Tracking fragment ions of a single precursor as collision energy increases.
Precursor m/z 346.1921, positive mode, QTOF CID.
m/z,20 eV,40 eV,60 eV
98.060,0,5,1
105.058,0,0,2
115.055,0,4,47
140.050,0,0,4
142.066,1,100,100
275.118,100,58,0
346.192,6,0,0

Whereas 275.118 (C18H15N2O+) is the most intense fragment under gentle conditions, 142.066 (C10H8N+) prevails under harsh ones.
ADDUCT: [M+H]+
FRAGMENTS: 275.118 C18H15N2O+, 142.066 C10H8N+
FORMULA: C22H23N3O
SMILES: c1cccc2ncc(CNc3ccc(C(=O)N4CCCC4)cc3C)cc12
NAME: 2-methyl-4-(pyrrolidine-1-carbonyl)-N-[(quinolin-3-yl)methyl]aniline
